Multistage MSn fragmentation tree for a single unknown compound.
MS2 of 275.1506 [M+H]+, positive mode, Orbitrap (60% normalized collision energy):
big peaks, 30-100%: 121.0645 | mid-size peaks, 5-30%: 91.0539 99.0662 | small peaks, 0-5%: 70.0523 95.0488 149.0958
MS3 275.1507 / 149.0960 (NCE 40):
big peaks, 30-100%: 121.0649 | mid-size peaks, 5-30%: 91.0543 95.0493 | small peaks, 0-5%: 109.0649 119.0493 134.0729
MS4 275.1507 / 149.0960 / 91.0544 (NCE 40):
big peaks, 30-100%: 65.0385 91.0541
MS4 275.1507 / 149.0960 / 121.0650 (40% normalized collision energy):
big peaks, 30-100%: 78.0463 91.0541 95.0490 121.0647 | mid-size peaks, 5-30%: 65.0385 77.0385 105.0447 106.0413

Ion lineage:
C14H19N4O2+, minus C4H6N4O gives C10H13O+, minus C3H6O gives C7H7+
C14H19N4O2+, minus C4H6N4O gives C10H13O+, minus C2H4 gives C8H9O+
{"formula": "C14H18N4O2", "smiles": "c1(CC(C)C(=O)Nc2cn(C)nn2)ccc(OC)cc1"}
